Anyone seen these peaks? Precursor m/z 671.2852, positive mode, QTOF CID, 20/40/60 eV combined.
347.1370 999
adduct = [2M+Na]+
formula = C19H20N2O3
rdbe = 11
